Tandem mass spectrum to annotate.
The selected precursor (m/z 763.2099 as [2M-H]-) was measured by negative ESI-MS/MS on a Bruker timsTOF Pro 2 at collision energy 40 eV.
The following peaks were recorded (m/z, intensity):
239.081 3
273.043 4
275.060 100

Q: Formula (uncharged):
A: C21H19ClN2O3
Q: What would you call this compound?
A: 1-[(2-chlorophenyl)methyl]-N-[(4-hydroxyphenyl)methyl]-N-methyl-6-oxo-1,6-dihydropyridine-3-carboxamide
Q: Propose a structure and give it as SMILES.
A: c1cc(=O)n(Cc2ccccc2Cl)cc1C(=O)N(C)Cc1ccc(O)cc1
